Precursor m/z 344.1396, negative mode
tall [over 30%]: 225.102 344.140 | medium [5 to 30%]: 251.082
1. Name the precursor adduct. [M-H]-
2. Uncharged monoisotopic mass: 345.1477
3. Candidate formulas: C21H19N3O2 (-2.5 ppm), C12H21FN7O2P (-2.8 ppm), C15H24ClF4NO (-4.0 ppm), C13H26ClF2N3OS (+4.5 ppm); 28 CHNOPSFCl formulas within 5 ppm
4. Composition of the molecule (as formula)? C21H19N3O2
5. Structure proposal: Cc1cc(NC(=O)Nc2ccccc2)ccc1NC(=O)c1ccccc1
6. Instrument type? Orbitrap ID-X
7. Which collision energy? NCE 20
